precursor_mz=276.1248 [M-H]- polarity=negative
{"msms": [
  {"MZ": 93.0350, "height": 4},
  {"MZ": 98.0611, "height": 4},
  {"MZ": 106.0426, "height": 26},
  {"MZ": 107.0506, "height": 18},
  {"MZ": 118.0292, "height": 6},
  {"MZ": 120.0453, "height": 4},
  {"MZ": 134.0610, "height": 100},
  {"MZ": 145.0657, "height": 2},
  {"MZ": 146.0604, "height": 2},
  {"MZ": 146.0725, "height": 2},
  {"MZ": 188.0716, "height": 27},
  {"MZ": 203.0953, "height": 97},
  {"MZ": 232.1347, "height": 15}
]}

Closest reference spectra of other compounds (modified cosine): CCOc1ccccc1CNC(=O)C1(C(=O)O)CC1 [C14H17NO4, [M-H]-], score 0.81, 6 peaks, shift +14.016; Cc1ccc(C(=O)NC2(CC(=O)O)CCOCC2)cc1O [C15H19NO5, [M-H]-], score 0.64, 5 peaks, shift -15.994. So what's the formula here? C15H19NO4. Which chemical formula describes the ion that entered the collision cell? C15H18NO4-. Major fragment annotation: 203.0953 C12H13NO2-; 188.0716 C11H10NO2-; 134.0610 C8H8NO-; 107.0506 C7H7O-; 106.0426 C7H6O-. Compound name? 1-{[(2-ethoxyphenyl)methyl](methyl)carbamoyl}cyclopropane-1-carboxylic acid. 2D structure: c1ccc(OCC)c(CN(C)C(=O)C2(C(=O)O)CC2)c1. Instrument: Bruker timsTOF Pro 2. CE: stepped 20/40/60 eV. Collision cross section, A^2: 169.4.
